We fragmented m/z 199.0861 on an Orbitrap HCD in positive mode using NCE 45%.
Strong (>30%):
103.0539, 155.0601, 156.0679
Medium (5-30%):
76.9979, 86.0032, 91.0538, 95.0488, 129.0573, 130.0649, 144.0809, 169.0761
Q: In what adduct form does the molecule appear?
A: [M+H-H2O]+
Q: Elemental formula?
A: C12H12N2O2
Q: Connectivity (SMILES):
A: Cc1ccc(-n2nc(C(=O)O)cc2C)cc1
